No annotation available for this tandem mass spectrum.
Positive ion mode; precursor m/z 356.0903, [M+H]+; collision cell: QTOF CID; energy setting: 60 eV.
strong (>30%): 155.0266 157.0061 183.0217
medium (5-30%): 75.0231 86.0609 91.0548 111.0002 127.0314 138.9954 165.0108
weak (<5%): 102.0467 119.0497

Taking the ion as [M+H]+, the neutral mass is 356.0903 - 1.0073 = 355.0830 Da.
Accurate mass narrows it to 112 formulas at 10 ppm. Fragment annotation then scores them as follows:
C16H14N5O3P -1.1 ppm, 100%
C17H14ClN5O2 -1.6 ppm, 100%
C16H18ClNO6 +2.1 ppm, 100%
Fragments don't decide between C16H18ClNO6 and C16H14N5O3P here. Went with C16H18ClNO6 (+2.1 ppm, RDBE 8).
Fragment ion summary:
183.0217 C9H8ClO2+, loss of C7H11NO4
165.0108 C9H6ClO+, loss of C7H13NO5
157.0061 C7H6ClO2+, loss of C9H13NO4
155.0266 C8H8ClO+, loss of C8H11NO5
91.0548 C7H7+, loss of C9H12ClNO6; benzyl/tropylium
Everything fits O=C(O)CC1CN(C(=O)Cc2cc(Cl)c3c(c2)OCCO3)CCO1, a C16H18ClNO6 molecule.
